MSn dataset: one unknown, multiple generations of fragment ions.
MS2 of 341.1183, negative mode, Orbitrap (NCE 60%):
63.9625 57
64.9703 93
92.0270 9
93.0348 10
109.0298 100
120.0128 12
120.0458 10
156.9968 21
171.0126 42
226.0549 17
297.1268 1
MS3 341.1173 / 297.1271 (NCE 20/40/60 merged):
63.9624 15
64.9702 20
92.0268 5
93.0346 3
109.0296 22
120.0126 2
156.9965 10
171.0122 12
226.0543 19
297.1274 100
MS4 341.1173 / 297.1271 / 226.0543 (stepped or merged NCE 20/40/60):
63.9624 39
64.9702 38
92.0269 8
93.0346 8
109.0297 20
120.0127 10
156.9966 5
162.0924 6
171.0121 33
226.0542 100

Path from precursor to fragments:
C15H21N2O5S-, minus CO2 gives C14H21N2O3S-, minus C4H9N gives C10H12NO3S-
adduct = [M-H]-
formula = C15H22N2O5S
smiles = COc1ccc(C(=O)O)c(S(=O)(=O)NCC2CC(N(C)C)C2)c1
